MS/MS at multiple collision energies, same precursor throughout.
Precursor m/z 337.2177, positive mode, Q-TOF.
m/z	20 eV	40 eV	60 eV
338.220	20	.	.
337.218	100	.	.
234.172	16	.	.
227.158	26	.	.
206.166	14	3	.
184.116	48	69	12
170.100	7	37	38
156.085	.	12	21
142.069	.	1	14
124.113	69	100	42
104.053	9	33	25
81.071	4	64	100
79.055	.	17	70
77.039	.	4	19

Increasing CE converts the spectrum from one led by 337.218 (C16H29N6S+) to one led by 81.071 (C6H9+).
Precursor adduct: [M+H]+. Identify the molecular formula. C16H28N6S. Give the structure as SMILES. CC(NCC1(N2CCSCC2)CCCC1)c1nnnn1C1CC1.
